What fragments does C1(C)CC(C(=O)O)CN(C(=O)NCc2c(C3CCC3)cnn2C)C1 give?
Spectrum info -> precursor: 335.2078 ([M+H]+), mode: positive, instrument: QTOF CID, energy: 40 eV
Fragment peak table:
+++ [above 30% of base peak]: 121.078 [C7H9N2+], 137.108 [C8H13N2+], 142.087 [C7H12NO2+], 164.082 [C8H10N3O+], 192.114 [C10H14N3O+] | ++ [5-30%]: 98.098 [C6H12N+], 109.077 [C6H9N2+], 138.067 [C6H8N3O+], 149.109 [C9H13N2+], 170.082 [C8H12NO3+] | + [below 5%]: 95.061 [C5H7N2+], 150.067 [C7H8N3O+]
CCS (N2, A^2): 182.1
